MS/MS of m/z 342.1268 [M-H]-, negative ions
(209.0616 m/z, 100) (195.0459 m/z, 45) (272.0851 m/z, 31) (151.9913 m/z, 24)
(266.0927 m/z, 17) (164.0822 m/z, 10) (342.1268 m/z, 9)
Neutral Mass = 343.1354
Formula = C18H21N3O2S
Fragments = 272.0851 C14H14N3OS-, 164.0822 C8H10N3O-, 151.9913 C5H2N3OS-
Groups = amide; ketone; thioether; benzene ring
Smiles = Cc1ccc(C(=O)CSc2ccc(NC(=O)C(C)C)nn2)c(C)c1
Instrument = Orbitrap ID-X
Collision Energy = NCE 30
